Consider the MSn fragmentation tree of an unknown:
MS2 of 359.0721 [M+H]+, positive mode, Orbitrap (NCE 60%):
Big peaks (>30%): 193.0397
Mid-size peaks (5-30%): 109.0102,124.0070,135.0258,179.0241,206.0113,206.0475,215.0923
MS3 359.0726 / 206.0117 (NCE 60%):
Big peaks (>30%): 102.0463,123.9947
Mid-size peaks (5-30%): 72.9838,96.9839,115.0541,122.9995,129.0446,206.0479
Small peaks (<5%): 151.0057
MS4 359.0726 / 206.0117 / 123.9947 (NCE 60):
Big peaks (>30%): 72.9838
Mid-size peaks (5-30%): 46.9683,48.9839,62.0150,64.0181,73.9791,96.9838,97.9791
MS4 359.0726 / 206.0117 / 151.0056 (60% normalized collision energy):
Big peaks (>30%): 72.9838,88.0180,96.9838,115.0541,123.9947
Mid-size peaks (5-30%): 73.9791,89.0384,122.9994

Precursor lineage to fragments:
C17H16ClN4OS+, minus C8H11NS gives C9H5ClN3O+, minus C3H2N2O gives C6H3ClN+
C17H16ClN4OS+, minus C8H11NS gives C9H5ClN3O+, minus C2HNO gives C7H4ClN2+
- Molecular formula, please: C17H15ClN4OS
- Molecular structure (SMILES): O=C(NCCSc1ccccc1)c1cc(-n2cnnc2)ccc1Cl
